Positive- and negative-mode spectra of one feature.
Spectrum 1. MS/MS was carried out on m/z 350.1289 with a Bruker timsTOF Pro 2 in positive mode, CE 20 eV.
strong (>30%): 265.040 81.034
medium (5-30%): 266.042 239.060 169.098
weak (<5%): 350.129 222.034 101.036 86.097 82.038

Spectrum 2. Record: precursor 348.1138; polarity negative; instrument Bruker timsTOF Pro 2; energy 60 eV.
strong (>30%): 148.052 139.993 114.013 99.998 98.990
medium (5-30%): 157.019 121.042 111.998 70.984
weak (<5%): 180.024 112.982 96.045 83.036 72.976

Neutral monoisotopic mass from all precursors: 349.1216 from 350.1289 as [M+H]+; 349.1211 from 348.1138 as [M-H]-.
{"formula": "C15H19N5O3S", "fragments": "from the [M-H]- precursor, 148.052 C7H6N3O-, 139.993 C4H2N3OS-, 114.013 C3H4N3S-, 111.998 C3H2N3S-, 99.998 C2H2N3S-", "smiles": "C1CCC(NC(=O)NC(=O)CSc2nncn2Cc2ccco2)C1"}
